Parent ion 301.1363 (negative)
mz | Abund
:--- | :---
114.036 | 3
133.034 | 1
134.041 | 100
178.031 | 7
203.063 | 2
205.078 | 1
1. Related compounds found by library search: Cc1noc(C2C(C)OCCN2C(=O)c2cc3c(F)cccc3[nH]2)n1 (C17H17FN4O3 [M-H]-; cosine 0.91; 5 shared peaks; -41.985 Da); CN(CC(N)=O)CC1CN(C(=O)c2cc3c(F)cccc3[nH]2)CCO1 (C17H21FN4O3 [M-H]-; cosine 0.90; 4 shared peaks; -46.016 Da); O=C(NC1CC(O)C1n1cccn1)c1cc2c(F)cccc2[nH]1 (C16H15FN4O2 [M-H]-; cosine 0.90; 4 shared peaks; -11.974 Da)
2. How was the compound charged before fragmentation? [M-H]-
3. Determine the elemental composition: C17H19FN2O2
4. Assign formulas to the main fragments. 134.041 C8H5FN-
5. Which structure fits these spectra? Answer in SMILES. O=C(c1cc2c(F)cccc2[nH]1)N1CCOC2CCCCC21
6. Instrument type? Bruker timsTOF Pro 2
7. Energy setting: 40 eV
8. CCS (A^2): 172.8
